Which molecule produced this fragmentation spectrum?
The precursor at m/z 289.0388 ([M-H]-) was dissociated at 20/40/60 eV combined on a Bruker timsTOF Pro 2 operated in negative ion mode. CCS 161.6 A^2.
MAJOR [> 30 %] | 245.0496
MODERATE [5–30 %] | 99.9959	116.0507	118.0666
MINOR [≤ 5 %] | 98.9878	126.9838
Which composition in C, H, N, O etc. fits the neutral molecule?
C14H11ClN2O3
Canonical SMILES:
O=C(O)C1CN(C(=O)c2cc(Cl)c[nH]2)c2ccccc21
